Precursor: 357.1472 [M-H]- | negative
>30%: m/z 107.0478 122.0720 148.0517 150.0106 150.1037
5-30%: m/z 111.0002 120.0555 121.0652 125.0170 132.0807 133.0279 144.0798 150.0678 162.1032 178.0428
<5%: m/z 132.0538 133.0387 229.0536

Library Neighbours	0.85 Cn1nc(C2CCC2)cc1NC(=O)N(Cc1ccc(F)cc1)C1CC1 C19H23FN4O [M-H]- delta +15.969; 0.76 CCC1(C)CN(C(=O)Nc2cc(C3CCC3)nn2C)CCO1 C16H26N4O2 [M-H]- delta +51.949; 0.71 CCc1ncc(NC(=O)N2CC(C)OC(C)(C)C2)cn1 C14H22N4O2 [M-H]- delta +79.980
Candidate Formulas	C17H27O6P (-0.1 ppm), C19H23ClN4O (-4.4 ppm), C18H28Cl2N2O (-9.5 ppm); 74 CHNOPSFCl formulas within 10 ppm
Formula	C19H23ClN4O
Precursor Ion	C19H22ClN4O-
Fragments	150.1037 C8H12N3-, 150.0106 C8H5ClN-, 148.0517 C7H6N3O-, 122.0720 C6H8N3-, 111.0002 C6H4Cl-
Rdbe	10
Groups	urea, benzene ring, pyrazole, aryl chloride
Smiles	c1(CN(C(=O)Nc2cc(C3CCC3)nn2C)C2CC2)ccc(Cl)cc1
Instrument	Bruker timsTOF Pro 2
Collision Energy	60 eV
Ccs	196.0
